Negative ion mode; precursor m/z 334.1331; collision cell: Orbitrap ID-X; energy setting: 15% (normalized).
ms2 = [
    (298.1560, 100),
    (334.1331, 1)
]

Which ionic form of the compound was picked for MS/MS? [M+Cl]-
Formulas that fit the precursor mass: C9H23ClFN7O (+0.1 ppm), C17H21N3O2 (+1.1 ppm), C9H25N5O4S (+3.3 ppm), C12H22ClN7 (+3.9 ppm), C15H26NO3P (-4.5 ppm); 11 CHNOPSFCl formulas within 5 ppm
Deduce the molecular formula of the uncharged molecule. C17H21N3O2
Major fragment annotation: 298.1560 C17H20N3O2-
Proposed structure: Cc1cc(C)c(-c2cc(NC(=O)C3CCOC3)n[nH]2)cc1C
